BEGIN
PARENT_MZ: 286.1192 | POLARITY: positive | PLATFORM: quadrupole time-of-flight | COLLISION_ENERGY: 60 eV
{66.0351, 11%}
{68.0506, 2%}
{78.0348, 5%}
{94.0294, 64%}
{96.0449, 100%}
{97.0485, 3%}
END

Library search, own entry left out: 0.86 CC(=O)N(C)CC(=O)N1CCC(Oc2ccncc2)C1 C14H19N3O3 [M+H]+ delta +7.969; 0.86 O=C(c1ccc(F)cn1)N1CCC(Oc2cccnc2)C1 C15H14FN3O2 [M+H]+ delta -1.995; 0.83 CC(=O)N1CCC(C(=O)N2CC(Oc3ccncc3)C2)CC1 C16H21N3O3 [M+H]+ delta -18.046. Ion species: [M+H]+. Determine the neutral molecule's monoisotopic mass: 285.1113. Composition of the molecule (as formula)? C15H15N3O3. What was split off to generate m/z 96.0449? C10H10N2O2. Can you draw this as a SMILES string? C(=O)(c1cccc(=O)[nH]1)N1CCC(Oc2ccncc2)C1.
